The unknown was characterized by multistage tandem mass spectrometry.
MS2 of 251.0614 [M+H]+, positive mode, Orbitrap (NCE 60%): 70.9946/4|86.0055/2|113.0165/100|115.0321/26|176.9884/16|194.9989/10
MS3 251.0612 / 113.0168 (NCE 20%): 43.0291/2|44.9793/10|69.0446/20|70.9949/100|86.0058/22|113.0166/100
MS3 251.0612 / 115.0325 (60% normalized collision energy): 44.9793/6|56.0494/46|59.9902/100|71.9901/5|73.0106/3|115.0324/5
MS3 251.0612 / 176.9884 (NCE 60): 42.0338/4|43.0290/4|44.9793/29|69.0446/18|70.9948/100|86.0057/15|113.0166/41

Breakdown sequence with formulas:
C8H16N2O3PS+, minus C4H11O3P gives C4H5N2S+
C8H16N2O3PS+, minus C4H9O3P gives C4H7N2S+
C8H16N2O3PS+, minus C4H10O gives C4H6N2O2PS+
{"formula": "C8H15N2O3PS", "smiles": "O=P(Cc1csc(N)n1)(OCC)OCC"}
